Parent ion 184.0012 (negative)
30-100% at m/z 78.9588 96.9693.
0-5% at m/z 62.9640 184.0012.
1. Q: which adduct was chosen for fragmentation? [M-H]-
2. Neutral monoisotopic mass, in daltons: 185.0089
3. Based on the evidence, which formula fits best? C3H8NO6P
4. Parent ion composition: C3H7NO6P-
5. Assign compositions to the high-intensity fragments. 96.9693 H2O4P-; 78.9588 O3P-
6. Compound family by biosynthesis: Amino acids and Peptides; Small peptides; Aminoacids
7. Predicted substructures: carboxylic acid; primary amine; phosphate
8. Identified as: dl-O-Phosphoserine
9. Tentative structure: NC(COP(=O)(O)O)C(=O)O
10. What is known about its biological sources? Escherichia coli, Homo sapiens, Caenorhabditis elegans and 1 more
11. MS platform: Orbitrap ID-X, MSn scans merged into one pseudo-MS2
12. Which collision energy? stepped or merged NCE 15/20/40/60
